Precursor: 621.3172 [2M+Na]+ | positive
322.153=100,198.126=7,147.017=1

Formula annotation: C17H21N3O2. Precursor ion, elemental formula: C34H42N6NaO4+. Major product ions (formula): 322.153 C17H21N3NaO2+, 198.126 C12H17NNa+. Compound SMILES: Cc1cc(NC(=O)N2CCCC2CCc2ccccc2)no1. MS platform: Bruker timsTOF Pro 2. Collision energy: stepped 20/40/60 eV. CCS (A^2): 254.3.
